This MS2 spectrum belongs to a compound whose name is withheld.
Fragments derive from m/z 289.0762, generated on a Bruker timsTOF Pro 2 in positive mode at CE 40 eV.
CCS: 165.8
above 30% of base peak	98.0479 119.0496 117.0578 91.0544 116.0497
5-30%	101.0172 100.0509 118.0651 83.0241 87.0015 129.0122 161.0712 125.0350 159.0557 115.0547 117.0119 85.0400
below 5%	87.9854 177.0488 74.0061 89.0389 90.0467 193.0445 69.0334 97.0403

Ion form [M+H]+; neutral M computed as 289.0762 - 1.0073 = 288.0689.
My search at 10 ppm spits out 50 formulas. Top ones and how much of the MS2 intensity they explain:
C10H13FN4O3S -1.1 ppm, 100%
C11H17N2O3PS -2.9 ppm, 96%
C13H12N4O2S +2.9 ppm, 100%
Equal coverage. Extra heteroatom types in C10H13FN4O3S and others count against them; C13H12N4O2S stands (+2.9 ppm, RDBE 10).
Explained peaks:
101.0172 C3H5N2S+, loss of C10H8N2O2
98.0479 C4H6N2O+, loss of C9H7N2OS
91.0544 C7H7+, loss of C6H6N4O2S
87.0015 C2H3N2S+, loss of C11H10N2O2
83.0241 C3H3N2O+, loss of C10H10N2OS
Substructures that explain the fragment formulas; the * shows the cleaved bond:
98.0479 *Cc1nnc(C)o1
91.0544 *c1ccccc1C
83.0241 *c1nnc(C)o1
All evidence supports C13H12N4O2S with the connectivity c1cccc(-c2nnc(SCc3nnc(C)o3)o2)c1C.
